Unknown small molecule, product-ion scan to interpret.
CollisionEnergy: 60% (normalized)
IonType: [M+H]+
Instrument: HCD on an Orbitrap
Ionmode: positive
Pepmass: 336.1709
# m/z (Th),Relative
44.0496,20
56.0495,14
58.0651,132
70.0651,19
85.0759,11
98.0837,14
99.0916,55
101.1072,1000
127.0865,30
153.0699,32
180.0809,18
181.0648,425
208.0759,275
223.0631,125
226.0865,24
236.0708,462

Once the [M+H]+ adduct is accounted for, M = 336.1709 - 1.0073 = 335.1636 Da.
At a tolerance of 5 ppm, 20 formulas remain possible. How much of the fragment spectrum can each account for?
C12H23ClFN7O -0.1 ppm, 93%
C11H23FN7O2P +0.4 ppm, 95%
C20H21N3O2 +0.7 ppm, 100%
C10H19F2N9O2 +1.9 ppm, 95%
Taking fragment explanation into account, C20H21N3O2 ranks highest (+0.7 ppm; RDBE 12).
Annotated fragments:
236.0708 C15H10NO2+, loss of C5H12N2
208.0759 C14H10NO+, loss of C6H12N2O
127.0865 C6H11N2O+, loss of C14H11NO
101.1072 C5H13N2+, loss of C15H9NO2
99.0916 C5H11N2+, loss of C15H11NO2
58.0651 C3H8N+, loss of C17H14N2O2
The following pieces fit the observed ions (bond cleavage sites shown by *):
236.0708 *C(=O)c1cc2cc(Oc3ccccc3)ccc2[nH]1
208.0759 *c1cc2cc(Oc3ccccc3)ccc2[nH]1
127.0865 *C(=O)N1CCN(C)CC1
101.1072 *N1CCN(C)CC1
Output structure c1ccc(Oc2ccc3[nH]c(C(=O)N4CCN(C)CC4)cc3c2)cc1, formula C20H21N3O2.
